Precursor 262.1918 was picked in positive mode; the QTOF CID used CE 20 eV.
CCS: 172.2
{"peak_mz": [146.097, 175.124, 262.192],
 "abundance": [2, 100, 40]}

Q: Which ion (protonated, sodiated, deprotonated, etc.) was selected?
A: [M+H]+
Q: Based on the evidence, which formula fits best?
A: C15H23N3O
Q: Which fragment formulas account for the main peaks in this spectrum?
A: 175.124 C11H15N2+
Q: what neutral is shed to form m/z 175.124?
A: C4H9NO
Q: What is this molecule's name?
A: N-propyl-2-[4-(pyridin-4-yl)piperidin-1-yl]acetamide
Q: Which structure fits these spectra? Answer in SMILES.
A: CCCNC(=O)CN1CCC(c2ccncc2)CC1
